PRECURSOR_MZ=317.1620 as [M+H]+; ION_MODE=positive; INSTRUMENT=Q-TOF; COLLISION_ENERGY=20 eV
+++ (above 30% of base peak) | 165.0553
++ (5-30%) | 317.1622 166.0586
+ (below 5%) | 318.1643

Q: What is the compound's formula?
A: C16H20N4O3
Q: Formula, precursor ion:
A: C16H21N4O3+
Q: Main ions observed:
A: 165.0553 C9H9O3+
Q: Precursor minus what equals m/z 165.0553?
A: C7H12N4
Q: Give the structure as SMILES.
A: COc1cccc(C(=O)N2CCCCC2c2nc[nH]n2)c1OC
